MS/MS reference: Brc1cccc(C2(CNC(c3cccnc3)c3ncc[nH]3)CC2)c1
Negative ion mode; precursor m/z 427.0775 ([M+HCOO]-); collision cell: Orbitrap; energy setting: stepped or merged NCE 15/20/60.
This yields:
44.9978 3
67.0296 2 C3H3N2-
78.9184 48 Br-
156.0561 4 C9H6N3-
157.0640 78 C9H7N3-
158.0718 13 C9H8N3-
381.0721 100 C19H18BrN4-
